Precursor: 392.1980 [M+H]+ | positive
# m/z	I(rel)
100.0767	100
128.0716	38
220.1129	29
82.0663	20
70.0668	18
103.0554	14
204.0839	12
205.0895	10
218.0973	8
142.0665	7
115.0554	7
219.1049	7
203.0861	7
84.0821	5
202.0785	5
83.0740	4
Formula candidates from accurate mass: C13H32ClFN5O3P (-2.1 ppm), C23H25N3O3 (+2.9 ppm), C20H26F5NO (-7.0 ppm); 78 CHNOPSFCl formulas within 10 ppm
Q: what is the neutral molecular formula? C23H25N3O3
Which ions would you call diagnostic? 70.0668 = pyrrolinium (proline/pyrrolidine immonium)
Resolved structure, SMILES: O=C(CN1CCCC1C(=O)O)NCC(c1ccccc1)c1c[nH]c2ccccc12
Instrument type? Bruker timsTOF Pro 2
Which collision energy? 60 eV
CCS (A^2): 193.0
